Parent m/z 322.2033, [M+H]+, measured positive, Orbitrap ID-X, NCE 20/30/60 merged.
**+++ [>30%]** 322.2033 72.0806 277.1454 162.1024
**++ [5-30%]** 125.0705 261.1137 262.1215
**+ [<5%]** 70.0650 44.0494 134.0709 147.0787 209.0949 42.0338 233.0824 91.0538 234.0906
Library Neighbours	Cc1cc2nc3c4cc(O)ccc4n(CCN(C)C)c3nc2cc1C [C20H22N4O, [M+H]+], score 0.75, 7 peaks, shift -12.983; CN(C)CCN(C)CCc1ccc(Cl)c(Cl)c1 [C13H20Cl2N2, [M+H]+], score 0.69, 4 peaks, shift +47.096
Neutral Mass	321.1953
Formula	C19H23N5
Neutral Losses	C2H7N (dimethylamine or ethylamine) to 277.1454
Groups	tertiary amine, nitrile, benzene ring, pyridine, imidazole
Smiles	CC(C)c1cc(NCCN(C)C)n2c(nc3ccccc32)c1C#N
